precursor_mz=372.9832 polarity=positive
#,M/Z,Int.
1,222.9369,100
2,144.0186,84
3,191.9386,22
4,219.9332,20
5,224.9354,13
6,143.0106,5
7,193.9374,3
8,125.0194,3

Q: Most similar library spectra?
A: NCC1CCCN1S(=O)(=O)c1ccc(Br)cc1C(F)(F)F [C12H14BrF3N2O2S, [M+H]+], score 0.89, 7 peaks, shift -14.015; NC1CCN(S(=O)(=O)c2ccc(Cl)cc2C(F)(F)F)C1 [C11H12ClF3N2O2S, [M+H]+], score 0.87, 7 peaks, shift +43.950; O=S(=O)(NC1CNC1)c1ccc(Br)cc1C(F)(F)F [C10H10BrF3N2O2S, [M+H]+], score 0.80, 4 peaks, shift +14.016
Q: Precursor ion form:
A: [M+H]+
Q: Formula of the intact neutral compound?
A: C11H12BrF3N2O2S
Q: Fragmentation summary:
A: 222.9369 C7H3BrF3+, 144.0186 C7H3F3+, 143.0106 C7H2F3+
Q: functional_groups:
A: primary amine, sulfonamide, benzene ring, pyrrolidine, trifluoromethyl, aryl bromide
Q: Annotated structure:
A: NC1CCN(S(=O)(=O)c2ccc(Br)cc2C(F)(F)F)C1
Q: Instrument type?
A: Bruker timsTOF Pro 2
Q: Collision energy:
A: 60 eV
Q: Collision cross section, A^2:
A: 171.1
